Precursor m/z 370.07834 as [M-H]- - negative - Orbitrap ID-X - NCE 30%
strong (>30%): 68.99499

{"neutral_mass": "371.0857", "formula": "C17H11F6N3", "precursor_ion": "C17H10F6N3-", "groups": "benzene ring, trifluoromethyl", "smiles": "FC(F)(F)C1(C(F)(F)F)N=C(c2ccccc2)NC(c2ccccc2)=N1"}
